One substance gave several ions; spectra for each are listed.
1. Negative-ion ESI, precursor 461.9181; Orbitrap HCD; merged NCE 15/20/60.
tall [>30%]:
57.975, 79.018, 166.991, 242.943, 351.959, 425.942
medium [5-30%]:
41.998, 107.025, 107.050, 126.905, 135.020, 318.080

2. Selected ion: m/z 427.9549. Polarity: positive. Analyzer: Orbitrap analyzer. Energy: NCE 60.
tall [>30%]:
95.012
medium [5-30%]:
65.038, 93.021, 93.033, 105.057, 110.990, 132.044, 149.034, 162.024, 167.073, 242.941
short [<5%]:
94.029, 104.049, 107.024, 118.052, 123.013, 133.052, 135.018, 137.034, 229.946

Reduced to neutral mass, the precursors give 426.9487 from 461.9181 as [M+Cl]-; 426.9476 from 427.9549 as [M+H]+.
Formula:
C14H10IN3O3S
Top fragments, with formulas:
from the [M+Cl]- precursor, 425.942 C14H9IN3O3S-, 166.991 C6H3N2O2S-, 135.020 C6H3N2O2-, 57.975 CNS-, 41.998 CNO-
Top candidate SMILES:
O=C(CSc1nnc(-c2ccco2)o1)Nc1ccc(I)cc1
